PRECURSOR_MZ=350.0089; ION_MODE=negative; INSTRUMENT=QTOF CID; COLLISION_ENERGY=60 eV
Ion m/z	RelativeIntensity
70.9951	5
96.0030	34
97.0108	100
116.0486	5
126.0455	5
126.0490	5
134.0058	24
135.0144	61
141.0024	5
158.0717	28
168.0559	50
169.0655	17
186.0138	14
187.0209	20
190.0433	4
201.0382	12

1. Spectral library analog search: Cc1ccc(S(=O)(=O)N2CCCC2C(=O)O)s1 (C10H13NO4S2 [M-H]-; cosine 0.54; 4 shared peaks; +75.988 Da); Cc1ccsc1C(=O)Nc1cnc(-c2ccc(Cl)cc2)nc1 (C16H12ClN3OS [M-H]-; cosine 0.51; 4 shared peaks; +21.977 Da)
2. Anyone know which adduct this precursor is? [M-H]-
3. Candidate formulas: C11H11F2N3O4S2 (+0.8 ppm), C11H7Cl2N9O (+3.2 ppm), C18H6FNO6 (-5.0 ppm), C11H14ClF4NOS2 (+5.8 ppm), C9H15ClFNO8S (-8.3 ppm); 122 CHNOPSFCl formulas within 10 ppm
4. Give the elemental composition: C11H11F2N3O4S2
5. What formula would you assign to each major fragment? 126.0455 C5H5FN3-
6. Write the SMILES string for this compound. Cc1[nH]nc(C(F)F)c1NS(=O)(=O)c1cc(C(=O)O)sc1C
